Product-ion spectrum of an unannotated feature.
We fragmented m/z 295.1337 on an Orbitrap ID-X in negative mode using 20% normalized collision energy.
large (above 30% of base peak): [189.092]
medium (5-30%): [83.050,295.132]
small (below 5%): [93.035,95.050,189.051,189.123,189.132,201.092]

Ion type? [M-H]-
Deduce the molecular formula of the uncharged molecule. C19H20O3
Likely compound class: Linear diarylheptanoids
Any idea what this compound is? Platyphyllenone
Elucidated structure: O=C(C=CCCc1ccc(O)cc1)CCc1ccc(O)cc1
